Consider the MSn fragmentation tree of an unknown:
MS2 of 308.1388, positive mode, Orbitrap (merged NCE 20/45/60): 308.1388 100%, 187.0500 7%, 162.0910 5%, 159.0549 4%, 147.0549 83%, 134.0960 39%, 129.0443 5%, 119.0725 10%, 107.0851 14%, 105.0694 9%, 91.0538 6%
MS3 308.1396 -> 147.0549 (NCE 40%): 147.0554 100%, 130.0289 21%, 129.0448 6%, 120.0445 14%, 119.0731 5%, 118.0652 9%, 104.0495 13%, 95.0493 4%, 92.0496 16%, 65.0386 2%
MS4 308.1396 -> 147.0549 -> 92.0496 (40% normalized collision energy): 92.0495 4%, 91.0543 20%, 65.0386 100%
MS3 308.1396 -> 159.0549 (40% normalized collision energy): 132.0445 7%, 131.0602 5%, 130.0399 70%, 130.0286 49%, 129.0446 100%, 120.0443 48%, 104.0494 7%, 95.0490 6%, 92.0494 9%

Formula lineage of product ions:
C18H18N3O2+ -(C10H11NO)-> C8H7N2O+ -(C2HNO)-> C6H6N+
C18H18N3O2+ -(C9H11NO)-> C9H7N2O+
{"adduct": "[M+H]+", "formula": "C18H17N3O2", "smiles": "Cc1ccc(C)c(NC(=O)Cn2cnc3ccccc3c2=O)c1", "name": "N-(2,5-dimethylphenyl)-2-(4-oxo-3(4H)-quinazolinyl)acetamide"}
